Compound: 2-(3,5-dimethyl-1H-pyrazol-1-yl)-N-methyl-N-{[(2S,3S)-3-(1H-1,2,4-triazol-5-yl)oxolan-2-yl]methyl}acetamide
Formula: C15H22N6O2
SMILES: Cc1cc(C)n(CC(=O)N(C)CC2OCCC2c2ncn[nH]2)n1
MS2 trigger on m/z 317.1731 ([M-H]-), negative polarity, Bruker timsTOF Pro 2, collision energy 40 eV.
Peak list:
181.1100	100
179.0943	3
163.0991	8
151.0991	10
135.0677	3
121.0644	2
120.0571	4
108.0575	10
107.0494	3
94.0413	4
CCS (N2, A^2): 178.5
